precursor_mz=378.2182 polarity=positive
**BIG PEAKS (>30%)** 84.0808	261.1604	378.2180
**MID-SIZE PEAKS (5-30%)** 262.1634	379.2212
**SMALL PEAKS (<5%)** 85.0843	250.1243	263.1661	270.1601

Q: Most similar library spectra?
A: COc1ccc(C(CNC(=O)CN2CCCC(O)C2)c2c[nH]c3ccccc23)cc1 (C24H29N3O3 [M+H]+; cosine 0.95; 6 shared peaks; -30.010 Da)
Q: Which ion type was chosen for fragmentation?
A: [M+H]+
Q: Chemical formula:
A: C23H27N3O2
Q: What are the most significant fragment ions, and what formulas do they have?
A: 270.1601 C16H20N3O+; 261.1604 C15H21N2O2+; 84.0808 C5H10N+
Q: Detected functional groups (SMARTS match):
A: amide; methoxy; tertiary amine; benzene ring; indole; pyrrolidine
Q: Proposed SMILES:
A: COc1ccc(C(CNC(=O)C2CCCN2C)c2c[nH]c3ccccc23)cc1
Q: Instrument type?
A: Bruker timsTOF Pro 2
Q: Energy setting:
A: 20 eV
Q: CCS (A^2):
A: 195.9
